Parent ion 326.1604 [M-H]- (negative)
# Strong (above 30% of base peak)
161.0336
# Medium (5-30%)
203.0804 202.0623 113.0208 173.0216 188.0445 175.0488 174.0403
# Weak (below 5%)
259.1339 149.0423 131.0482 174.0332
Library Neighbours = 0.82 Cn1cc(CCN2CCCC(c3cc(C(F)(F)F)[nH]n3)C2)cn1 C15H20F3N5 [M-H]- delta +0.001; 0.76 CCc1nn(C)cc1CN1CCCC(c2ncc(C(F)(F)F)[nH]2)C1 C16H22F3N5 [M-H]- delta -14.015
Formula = C15H20F3N5
Groups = tertiary amine, piperidine, pyrazole, trifluoromethyl
Smiles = FC(F)(F)c1cc(C2CCCN(CCCc3cn[nH]c3)C2)n[nH]1
Instrument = Bruker timsTOF Pro 2
Collision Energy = 60 eV
Ccs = 168.7
